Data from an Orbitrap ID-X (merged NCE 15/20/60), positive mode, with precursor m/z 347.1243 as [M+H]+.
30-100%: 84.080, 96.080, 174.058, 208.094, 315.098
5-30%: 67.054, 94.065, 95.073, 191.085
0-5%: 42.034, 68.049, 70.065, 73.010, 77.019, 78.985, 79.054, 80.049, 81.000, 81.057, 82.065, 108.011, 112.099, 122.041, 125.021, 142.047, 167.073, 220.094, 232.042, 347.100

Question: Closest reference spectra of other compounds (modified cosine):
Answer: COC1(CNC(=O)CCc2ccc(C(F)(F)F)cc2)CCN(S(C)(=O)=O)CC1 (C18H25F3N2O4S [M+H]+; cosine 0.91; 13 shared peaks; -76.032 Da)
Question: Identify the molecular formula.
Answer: C12H21F3N2O4S
Question: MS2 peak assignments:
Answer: 315.098 C11H18F3N2O3S+, 208.094 C9H13F3NO+, 191.085 C7H15N2O2S+, 174.058 C7H12NO2S+, 96.080 C6H10N+, 95.073 C6H9N+, 94.065 C6H8N+, 84.080 C5H10N+
Question: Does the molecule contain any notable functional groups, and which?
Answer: amide, methoxy, sulfonamide, piperidine, trifluoromethyl
Question: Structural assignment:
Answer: C(=O)(CCC(F)(F)F)NCC1(OC)CCN(S(C)(=O)=O)CC1
